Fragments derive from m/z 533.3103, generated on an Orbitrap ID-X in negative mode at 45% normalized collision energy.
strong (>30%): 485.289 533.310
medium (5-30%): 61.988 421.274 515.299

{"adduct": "[M-H]-", "formula": "C30H46O8", "precursor_ion": "C30H45O8-", "fragments": "515.299 C30H43O7-, 485.289 C29H41O6-, 421.274 C28H37O3-", "neutral_losses": "H2O (water) to 515.299", "class": "Sesterterpenoids", "smiles": "CC1(CO)CC(O)C2(C(=O)O)CCC34CC3(C=CC3C5(C)C(O)C(O)C(O)C(C)(CO)C5CCC34C)C2C1"}
